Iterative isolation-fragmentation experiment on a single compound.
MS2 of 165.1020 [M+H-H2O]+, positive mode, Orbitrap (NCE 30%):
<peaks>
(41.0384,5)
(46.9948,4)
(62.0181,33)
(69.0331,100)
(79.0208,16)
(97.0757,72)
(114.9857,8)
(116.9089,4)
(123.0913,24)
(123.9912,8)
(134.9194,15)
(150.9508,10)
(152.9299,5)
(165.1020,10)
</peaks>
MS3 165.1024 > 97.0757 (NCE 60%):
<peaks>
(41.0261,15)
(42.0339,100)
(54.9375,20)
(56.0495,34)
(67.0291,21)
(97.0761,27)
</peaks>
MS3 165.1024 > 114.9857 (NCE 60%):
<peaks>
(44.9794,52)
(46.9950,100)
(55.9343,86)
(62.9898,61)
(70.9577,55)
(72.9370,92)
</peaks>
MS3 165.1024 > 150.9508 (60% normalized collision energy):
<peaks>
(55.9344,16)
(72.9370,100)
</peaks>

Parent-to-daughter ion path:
C9H13N2O+ -(C4H4O)-> C5H9N2+
Q: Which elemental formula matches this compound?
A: C9H14N2O2
Q: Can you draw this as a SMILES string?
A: Cc1cc(C)n(C(C)CC(=O)O)n1
Q: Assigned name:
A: 3-(3,5-dimethyl-1H-pyrazol-1-yl)butanoic acid
